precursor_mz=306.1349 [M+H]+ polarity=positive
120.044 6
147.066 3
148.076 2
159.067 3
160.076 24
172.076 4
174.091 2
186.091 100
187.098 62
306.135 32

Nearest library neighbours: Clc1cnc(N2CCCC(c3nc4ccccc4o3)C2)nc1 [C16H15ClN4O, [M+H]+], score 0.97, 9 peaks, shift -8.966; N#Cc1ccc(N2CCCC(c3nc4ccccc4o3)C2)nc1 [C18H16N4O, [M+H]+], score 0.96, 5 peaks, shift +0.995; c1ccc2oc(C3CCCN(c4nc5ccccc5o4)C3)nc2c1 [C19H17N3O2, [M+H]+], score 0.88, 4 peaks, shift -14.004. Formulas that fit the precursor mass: C17H15N5O (-0.1 ppm), C8H21ClFN5O4 (+3.3 ppm), C16H19NO5 (+4.3 ppm); 16 CHNOPSFCl formulas within 5 ppm. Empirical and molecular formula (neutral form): C17H15N5O. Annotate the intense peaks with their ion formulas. 187.098 C10H11N4+; 186.091 C12H12NO+; 172.076 C11H10NO+; 160.076 C10H10NO+; 120.044 C7H6NO+. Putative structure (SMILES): N#Cc1nccnc1N1CCCC(c2nc3ccccc3o2)C1. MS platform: Orbitrap ID-X. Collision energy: NCE 30.
